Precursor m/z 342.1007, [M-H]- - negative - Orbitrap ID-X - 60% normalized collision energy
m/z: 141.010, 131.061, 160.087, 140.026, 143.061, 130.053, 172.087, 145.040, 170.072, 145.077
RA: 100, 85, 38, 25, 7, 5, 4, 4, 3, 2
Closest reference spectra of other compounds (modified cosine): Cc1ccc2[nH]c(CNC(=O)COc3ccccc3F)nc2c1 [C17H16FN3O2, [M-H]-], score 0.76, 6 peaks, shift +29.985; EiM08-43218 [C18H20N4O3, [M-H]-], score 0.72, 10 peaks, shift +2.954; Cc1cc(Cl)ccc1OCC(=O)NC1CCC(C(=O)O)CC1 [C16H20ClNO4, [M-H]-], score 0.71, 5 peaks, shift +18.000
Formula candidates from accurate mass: C9H19F5N3O3P (-1.3 ppm), C17H18N3O3P (-1.8 ppm), C11H15ClFN9O (+2.2 ppm), C18H18ClN3O2 (-2.3 ppm), C11H17F4N5OS (-3.0 ppm); 35 CHNOPSFCl formulas within 5 ppm
Formula: C18H18ClN3O2
The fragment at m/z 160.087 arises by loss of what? C9H7ClO2
Can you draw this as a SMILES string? Cc1cc(Cl)ccc1OCC(=O)NCCc1nc2ccccc2[nH]1
What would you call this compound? N-[2-(1H-benzimidazol-2-yl)ethyl]-2-(4-chloro-2-methylphenoxy)acetamide
